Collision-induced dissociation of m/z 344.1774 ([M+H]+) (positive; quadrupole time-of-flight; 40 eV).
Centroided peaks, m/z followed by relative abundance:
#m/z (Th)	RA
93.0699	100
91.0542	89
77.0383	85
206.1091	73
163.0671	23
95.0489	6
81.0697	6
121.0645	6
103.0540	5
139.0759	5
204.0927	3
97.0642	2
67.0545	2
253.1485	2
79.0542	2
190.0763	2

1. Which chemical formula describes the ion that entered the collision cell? C19H23FN3O2+
2. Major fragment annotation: 206.1091 C11H13FN3+, 163.0671 C9H8FN2+, 93.0699 C7H9+, 91.0542 C7H7+, 77.0383 C6H5+
3. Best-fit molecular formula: C19H22FN3O2
4. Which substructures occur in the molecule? amide, aniline nitrogen, nitrile, benzene ring, piperazine, aryl fluoride
5. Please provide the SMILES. c1cc(C#N)cc(F)c1N1CCN(C(=O)C2CC23CCOCC3)CC1
6. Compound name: 3-fluoro-4-(4-{6-oxaspiro[2.5]octane-1-carbonyl}piperazin-1-yl)benzonitrile
